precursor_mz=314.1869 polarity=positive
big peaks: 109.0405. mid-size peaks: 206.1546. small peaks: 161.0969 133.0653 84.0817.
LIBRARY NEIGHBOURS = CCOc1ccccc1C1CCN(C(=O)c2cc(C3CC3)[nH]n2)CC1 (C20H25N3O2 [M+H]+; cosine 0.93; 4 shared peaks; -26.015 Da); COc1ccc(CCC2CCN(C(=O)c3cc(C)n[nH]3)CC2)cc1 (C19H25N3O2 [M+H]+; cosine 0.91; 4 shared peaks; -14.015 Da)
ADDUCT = [M+H]+
CANDIDATE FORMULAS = C10H25ClFN7O (+1.0 ppm), C15H24FN3O3 (-1.7 ppm), C18H23N3O2 (+1.9 ppm), C14H29ClFNO3 (-7.6 ppm), C13H21F2N7 (-9.7 ppm); 26 CHNOPSFCl formulas within 10 ppm
FORMULA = C18H23N3O2
DIAGNOSTIC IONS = 84.0817 = tetrahydropyridinium (piperidine type)
SMILES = CCOc1ccccc1C1CCN(C(=O)c2cc(C)n[nH]2)CC1
INSTRUMENT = Bruker timsTOF Pro 2
COLLISION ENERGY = 40 eV
CCS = 179.1
